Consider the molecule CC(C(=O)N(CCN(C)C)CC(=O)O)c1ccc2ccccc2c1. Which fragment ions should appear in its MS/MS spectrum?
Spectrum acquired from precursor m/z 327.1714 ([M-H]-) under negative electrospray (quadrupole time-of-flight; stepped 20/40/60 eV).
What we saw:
big peaks (30-100%): 145.0984, 283.1810
mid-size peaks (5-30%): 127.0575, 155.0882, 169.1021, 327.1748
small peaks (0-5%): 181.1015, 212.1112, 226.1570, 238.1232
CCS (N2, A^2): 198.1
